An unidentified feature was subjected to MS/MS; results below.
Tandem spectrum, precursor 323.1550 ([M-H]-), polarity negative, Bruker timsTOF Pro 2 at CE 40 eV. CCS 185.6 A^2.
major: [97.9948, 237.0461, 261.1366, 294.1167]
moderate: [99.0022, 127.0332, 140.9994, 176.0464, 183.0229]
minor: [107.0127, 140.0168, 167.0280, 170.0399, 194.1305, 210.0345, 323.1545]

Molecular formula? C15H24N4O2S
Propose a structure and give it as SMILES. CCNc1ncc(C(=O)NC2CCC(=O)NC2C(C)(C)C)s1
